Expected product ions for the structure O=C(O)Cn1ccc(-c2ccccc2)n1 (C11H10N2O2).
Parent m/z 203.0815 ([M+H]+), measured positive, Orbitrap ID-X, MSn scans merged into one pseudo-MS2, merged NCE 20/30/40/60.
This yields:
[51.023 = 16; 53.039 = 4; 63.023 = 13; 77.038 = 17 [C6H5+]; 87.023 = 7; 95.049 = 37; 103.054 = 34; 105.045 = 6; 113.039 = 29; 114.034 = 5; 117.057 = 3; 128.049 = 11 [C9H6N+]; 130.065 = 44; 140.049 = 43 [C10H6N+]; 157.076 = 100 [C10H9N2+]; 203.081 = 37 [C11H11N2O2+]]
